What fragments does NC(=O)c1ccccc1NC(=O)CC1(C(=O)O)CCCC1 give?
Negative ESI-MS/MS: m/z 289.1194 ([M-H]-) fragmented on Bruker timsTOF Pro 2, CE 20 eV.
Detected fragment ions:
117.0454, 28.4 C7H5N2-
135.0561, 89.8 C7H7N2O-
152.0717, 4.7 C8H10NO2-
153.0557, 14.6 C8H9O3-
227.1189, 41.6 C14H15N2O-
253.0984, 68.2 C15H13N2O2-
271.1086, 100.0 C15H15N2O3-
289.1193, 22.2 C15H17N2O4-
CCS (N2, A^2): 166.8
